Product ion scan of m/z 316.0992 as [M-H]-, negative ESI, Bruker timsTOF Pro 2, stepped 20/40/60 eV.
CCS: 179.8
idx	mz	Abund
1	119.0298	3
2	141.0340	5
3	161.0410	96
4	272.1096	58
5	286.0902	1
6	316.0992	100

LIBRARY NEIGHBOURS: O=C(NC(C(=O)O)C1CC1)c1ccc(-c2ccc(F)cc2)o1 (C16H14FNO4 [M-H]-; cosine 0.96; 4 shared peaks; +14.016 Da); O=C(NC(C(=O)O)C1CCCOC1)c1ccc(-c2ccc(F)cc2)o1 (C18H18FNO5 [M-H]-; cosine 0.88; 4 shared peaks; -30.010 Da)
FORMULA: C17H16FNO4
FRAGMENTS: 272.1096 C16H15FNO2-; 161.0410 C10H6FO-; 141.0340 C10H5O-
NEUTRAL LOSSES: CO2 (carbon dioxide) to 272.1096
RDBE: 10
SMILES: CC1(C(=O)O)CCN(C(=O)c2ccc(-c3ccc(F)cc3)o2)C1
